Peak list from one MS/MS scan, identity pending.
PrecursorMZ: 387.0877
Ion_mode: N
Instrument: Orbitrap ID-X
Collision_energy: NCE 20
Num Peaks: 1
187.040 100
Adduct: [M-H]-
Formula: C23H16O6
Name: Pamoic acid
Smiles: O=C(O)c1cc2ccccc2c(Cc2c(O)c(C(=O)O)cc3ccccc23)c1O
